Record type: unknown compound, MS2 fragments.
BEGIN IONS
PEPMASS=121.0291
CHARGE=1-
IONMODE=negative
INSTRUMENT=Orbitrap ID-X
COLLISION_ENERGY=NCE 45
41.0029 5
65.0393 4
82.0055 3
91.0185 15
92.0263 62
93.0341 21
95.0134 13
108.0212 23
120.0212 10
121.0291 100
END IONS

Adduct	[M-H]-
Neutral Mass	122.0368
Precursor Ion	C7H5O2-
Fragments	93.0341 C6H5O-, 92.0263 C6H4O-, 91.0185 C6H3O-, 65.0393 C5H5-
Formula	C7H6O2
Rdbe	5
Class	Organic oxygen compounds > Organooxygen compounds > Carbonyl compounds
Smiles	O=Cc1ccc(O)cc1
Name	4-hydroxybenzaldehyde
